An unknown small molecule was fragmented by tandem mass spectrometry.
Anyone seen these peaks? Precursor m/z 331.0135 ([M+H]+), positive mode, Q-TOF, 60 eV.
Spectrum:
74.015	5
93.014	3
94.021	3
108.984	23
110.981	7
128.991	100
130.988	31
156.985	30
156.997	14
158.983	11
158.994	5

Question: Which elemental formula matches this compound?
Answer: C10H10ClF3N2O3S
Question: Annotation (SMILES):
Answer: O=C(NCCNS(=O)(=O)C(F)F)c1cccc(F)c1Cl
